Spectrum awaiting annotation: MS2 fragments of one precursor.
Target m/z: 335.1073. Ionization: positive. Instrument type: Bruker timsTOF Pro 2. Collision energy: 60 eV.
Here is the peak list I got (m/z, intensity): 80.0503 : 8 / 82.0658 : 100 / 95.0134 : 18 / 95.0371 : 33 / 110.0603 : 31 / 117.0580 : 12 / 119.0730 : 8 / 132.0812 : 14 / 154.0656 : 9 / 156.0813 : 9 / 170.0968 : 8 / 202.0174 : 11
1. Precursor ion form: [M+H]+
2. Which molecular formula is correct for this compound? C16H18N2O4S
3. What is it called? N,N-dimethyl-4-(7-methyl-2,3-dihydro-1H-indole-1-carbonyl)furan-2-sulfonamide
4. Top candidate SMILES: Cc1cccc2c1N(C(=O)c1coc(S(=O)(=O)N(C)C)c1)CC2
